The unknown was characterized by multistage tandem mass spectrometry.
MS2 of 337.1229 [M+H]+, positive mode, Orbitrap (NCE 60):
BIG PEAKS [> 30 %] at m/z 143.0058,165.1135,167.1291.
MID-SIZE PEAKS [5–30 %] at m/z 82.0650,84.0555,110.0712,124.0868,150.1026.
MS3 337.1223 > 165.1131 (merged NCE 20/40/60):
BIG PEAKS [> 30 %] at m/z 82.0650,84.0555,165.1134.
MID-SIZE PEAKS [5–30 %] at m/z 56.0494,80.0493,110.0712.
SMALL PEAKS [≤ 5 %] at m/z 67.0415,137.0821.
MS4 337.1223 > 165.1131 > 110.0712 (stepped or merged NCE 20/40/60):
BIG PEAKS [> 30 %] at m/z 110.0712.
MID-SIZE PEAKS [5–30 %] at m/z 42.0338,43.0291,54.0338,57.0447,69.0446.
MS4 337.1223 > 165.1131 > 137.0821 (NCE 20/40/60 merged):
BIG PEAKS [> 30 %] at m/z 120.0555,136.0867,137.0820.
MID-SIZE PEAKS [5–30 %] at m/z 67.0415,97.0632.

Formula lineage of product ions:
C16H19ClFN4O+ -(C8H6ClFO)-> C8H13N4+ -(C3H5N)-> C5H8N3+
C16H19ClFN4O+ -(C8H6ClFO)-> C8H13N4+ -(C2H4)-> C6H9N4+
Empirical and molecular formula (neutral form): C16H18ClFN4O. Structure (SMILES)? Cc1nc(C2CCN(C(=O)Cc3c(F)cccc3Cl)CC2)n[nH]1. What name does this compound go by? 2-(2-CHLORO-6-FLUOROPHENYL)-1-[4-(5-METHYL-4H-1,2,4-TRIAZOL-3-YL)PIPERIDIN-1-YL]ETHAN-1-ONE.
